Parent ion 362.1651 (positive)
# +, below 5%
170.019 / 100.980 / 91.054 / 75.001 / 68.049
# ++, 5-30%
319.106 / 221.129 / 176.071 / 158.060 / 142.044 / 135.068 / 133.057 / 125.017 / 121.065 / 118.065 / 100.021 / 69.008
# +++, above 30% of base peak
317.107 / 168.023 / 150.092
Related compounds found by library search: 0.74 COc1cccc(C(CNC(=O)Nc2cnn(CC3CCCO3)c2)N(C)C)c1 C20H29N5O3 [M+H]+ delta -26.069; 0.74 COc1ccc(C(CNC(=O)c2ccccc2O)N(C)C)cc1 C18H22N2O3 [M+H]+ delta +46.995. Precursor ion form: [M+H]+. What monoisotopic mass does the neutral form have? 361.1572. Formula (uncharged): C17H23N5O2S. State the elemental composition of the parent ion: C17H24N5O2S+. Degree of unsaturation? 9. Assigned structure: COc1ccc(C(CNC(=O)Nc2nnc(C3CC3)s2)N(C)C)cc1. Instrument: Bruker timsTOF Pro 2. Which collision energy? 20/40/60 eV combined. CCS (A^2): 191.6.
